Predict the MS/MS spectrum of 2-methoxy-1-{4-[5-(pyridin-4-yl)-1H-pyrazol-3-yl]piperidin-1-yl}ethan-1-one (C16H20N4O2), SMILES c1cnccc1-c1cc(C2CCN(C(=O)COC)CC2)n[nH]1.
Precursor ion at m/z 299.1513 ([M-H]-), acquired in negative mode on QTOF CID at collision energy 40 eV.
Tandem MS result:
88.0392;5 <C3H6NO2->
170.0743;3 <C10H8N3->
198.1025;40 <C12H12N3->
210.1034;22 <C13H12N3->
227.1306;100 <C13H15N4->
